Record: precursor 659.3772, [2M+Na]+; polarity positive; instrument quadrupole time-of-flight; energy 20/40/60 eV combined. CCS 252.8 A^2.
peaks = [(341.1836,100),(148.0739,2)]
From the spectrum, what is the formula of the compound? C18H26N2O3
Assign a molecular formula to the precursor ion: C36H52N4NaO6+
Annotate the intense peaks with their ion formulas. 341.1836 C18H26N2NaO3+
Suggested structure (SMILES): C(=O)(O)C1CC(C)CN(C(=O)NCC(C)(C)c2ccccc2)C1
